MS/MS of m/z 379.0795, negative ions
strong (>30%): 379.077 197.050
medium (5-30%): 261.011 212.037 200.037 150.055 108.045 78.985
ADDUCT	[M-H]-
NEUTRAL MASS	380.0864
FORMULA	C17H20N2O4S2
SMILES	Cc1ccc(S(=O)(=O)N2CCc3ccccc32)c(C)c1NS(C)(=O)=O
INSTRUMENT	Orbitrap ID-X
COLLISION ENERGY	20% (normalized)
